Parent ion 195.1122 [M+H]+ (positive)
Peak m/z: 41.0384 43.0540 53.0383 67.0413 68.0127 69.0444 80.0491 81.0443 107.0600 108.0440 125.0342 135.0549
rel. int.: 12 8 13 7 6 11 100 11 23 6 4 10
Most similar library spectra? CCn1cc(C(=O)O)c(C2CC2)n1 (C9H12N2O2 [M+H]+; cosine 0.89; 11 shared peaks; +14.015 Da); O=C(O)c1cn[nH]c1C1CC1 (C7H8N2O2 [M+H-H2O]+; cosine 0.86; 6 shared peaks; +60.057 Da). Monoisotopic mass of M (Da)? 194.1055. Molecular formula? C10H14N2O2. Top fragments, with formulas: 107.0600 C6H7N2+, 81.0443 C4H5N2+, 41.0384 C3H5+. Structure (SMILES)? CC(C)n1ncc(C(=O)O)c1C1CC1. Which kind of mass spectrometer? Orbitrap ID-X. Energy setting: NCE 60%.
